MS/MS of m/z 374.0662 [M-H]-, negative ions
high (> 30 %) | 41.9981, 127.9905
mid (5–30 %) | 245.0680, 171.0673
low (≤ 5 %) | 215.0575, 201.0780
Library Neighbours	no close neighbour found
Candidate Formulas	C16H14ClN5O4 (+0.1 ppm), C20H8F3N5 (+0.8 ppm), C11H23Cl2N5OS2 (+3.6 ppm); 71 CHNOPSFCl formulas within 5 ppm
Formula	C16H14ClN5O4
Smiles	Cn1c(=O)[nH]c(=O)c2cc(C(=O)NCCOc3ncccc3Cl)cnc21
Instrument	Orbitrap ID-X
Collision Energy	60% (normalized)
